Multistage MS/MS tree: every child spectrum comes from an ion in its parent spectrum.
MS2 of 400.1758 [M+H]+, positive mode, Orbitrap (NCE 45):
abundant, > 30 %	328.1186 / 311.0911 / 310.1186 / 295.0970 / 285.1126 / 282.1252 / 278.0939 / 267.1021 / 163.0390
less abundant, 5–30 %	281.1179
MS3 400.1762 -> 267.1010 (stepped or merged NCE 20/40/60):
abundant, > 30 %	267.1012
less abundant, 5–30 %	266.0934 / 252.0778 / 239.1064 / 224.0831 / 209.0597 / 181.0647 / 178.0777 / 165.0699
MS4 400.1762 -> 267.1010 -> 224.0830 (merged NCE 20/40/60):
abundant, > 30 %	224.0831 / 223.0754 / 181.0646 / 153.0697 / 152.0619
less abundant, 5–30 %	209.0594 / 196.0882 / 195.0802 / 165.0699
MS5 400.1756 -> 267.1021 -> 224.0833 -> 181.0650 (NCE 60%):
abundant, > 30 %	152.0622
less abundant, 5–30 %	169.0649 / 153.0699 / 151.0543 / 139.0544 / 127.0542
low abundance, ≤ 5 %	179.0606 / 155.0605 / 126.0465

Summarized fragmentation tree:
C22H26NO6+ -(C5H11NO3)-> C17H15O3+ -(C2H3O)-> C15H12O2+ -(C2H3O)-> C13H9O+
Molecular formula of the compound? C22H25NO6. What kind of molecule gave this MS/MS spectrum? Hydrocarbon derivatives / Tropones. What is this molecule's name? colchicine. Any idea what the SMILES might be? COc1cc2c(c(OC)c1OC)-c1ccc(OC)c(=O)cc1C(NC(C)=O)CC2.
